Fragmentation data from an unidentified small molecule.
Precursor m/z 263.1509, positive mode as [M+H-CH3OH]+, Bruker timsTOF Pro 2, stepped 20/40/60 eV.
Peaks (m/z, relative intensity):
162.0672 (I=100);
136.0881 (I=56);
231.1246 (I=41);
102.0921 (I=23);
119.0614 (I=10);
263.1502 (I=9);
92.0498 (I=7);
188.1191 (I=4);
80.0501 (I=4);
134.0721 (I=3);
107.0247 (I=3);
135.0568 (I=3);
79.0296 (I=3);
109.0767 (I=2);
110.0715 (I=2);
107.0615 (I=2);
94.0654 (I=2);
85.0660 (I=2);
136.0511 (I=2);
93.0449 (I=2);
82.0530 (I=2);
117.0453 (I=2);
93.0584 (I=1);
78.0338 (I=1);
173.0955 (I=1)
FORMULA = C14H22N4O3
SMILES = CCC(NC(=O)Nc1ccc(C2CC2)nn1)C(OC)OC
